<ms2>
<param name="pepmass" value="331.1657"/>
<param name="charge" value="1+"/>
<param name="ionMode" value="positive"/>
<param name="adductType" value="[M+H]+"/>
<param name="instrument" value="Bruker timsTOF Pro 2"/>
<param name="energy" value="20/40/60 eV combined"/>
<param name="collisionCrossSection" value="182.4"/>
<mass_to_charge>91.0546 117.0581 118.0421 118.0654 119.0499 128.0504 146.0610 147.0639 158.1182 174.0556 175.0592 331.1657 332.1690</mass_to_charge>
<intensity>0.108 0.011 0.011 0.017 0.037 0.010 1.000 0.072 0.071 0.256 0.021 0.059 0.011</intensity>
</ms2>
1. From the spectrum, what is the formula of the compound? C18H22N2O4
2. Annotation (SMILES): O=C(O)CCC1CCN(C(=O)CN2Cc3ccccc3C2=O)CC1
